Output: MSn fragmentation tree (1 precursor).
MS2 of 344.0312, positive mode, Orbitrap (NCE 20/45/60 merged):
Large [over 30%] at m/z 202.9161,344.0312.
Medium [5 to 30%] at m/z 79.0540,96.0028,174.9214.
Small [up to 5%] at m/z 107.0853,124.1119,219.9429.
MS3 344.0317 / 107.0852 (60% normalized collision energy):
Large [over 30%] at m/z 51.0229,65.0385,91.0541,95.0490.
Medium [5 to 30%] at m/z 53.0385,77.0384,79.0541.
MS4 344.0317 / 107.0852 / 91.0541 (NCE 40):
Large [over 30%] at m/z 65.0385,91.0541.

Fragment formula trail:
C14H19BrNO2S+, minus C6H8BrNO2S gives C8H11+, minus CH4 gives C7H7+
How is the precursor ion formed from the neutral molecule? [M+H]+. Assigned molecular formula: C14H18BrNO2S. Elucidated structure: C1CN(C(=O)c2cc(C)sc2Br)C2CCCC12CO.
